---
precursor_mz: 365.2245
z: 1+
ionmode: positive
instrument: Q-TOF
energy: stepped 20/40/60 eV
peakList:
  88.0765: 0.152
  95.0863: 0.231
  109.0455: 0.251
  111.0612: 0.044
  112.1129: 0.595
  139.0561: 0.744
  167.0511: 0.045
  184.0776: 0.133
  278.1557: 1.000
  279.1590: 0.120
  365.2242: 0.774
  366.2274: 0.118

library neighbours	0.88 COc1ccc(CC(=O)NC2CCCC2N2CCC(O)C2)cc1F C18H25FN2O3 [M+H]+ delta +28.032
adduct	[M+H]+
neutral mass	364.2162
formula	C20H29FN2O3
smiles	COc1ccc(F)cc1CC(=O)NC(C)C1(N2CCOCC2)CCCC1
